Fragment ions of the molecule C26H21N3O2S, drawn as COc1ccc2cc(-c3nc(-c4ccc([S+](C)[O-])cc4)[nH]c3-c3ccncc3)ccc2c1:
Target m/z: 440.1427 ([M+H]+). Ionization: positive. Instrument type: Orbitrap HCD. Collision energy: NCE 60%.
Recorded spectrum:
<peaks>
194.0836(20) <C13H10N2+>
334.1339(6) <C23H16N3+>
362.1285(7) <C24H16N3O+>
377.1524(100) <C25H19N3O+>
382.1009(6) <C23H16N3OS+>
410.0983(3)
425.1197(17) <C25H19N3O2S+>
</peaks>
